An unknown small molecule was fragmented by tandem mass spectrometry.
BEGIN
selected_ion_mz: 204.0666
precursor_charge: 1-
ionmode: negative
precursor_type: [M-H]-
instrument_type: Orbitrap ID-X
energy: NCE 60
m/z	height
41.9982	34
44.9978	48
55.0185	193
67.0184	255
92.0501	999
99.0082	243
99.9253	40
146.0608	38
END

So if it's [M-H]-, the molecule itself is 204.0666 + 1.0073 = 205.0739 Da.
Entry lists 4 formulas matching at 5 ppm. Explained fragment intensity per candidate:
C11H11NO3 -0.1 ppm, 98%
C9H13F2NS +1.0 ppm, 67%
C6H12ClN5O +4.1 ppm, 80%
Checked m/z 99.0082 again - fits C4H3O3- under C11H11NO3, nothing fits under C6H12ClN5O.
Top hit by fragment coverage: C11H11NO3 [-0.1 ppm, RDBE 7]
Product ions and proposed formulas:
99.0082 C4H3O3-, loss of C7H7N
92.0501 C6H6N-, loss of C5H4O3
67.0184 C4H3O-, loss of C7H7NO2
55.0185 C3H3O-, loss of C8H7NO2
44.9978 CHO2-, loss of C10H9NO
Formula C11H11NO3 - structure O=C(O)C1CC(=O)N(c2ccccc2)C1.
